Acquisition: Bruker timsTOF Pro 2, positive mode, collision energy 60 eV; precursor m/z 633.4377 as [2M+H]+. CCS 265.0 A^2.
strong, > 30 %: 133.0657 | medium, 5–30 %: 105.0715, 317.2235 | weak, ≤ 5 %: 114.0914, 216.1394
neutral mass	316.2151
formula	C19H28N2O2
smiles	Cc1cccc(C(=O)N2CCC(N3CCOCC3C)CC2)c1C
